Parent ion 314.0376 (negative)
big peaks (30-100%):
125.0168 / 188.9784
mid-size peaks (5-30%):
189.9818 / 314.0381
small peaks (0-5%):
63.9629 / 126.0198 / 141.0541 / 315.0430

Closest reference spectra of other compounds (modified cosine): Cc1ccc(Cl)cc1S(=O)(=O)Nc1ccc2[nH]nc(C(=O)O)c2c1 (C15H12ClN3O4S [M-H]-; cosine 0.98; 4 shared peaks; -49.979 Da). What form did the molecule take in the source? [M-H]-. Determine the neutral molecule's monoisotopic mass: 315.0444. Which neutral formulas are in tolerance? C12H14ClN3O3S (+1.4 ppm), C9H13Cl2F2N5O (-5.2 ppm), C13H15ClNO4P (+6.8 ppm), C8H16Cl2N5O2P (+9.6 ppm), C8H10ClN9OS (+9.9 ppm); 68 CHNOPSFCl formulas within 10 ppm. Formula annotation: C12H14ClN3O3S. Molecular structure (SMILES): CCCn1c(O)nnc1S(=O)(=O)Cc1ccc(Cl)cc1. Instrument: Bruker timsTOF Pro 2. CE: 20 eV. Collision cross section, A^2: 166.7.
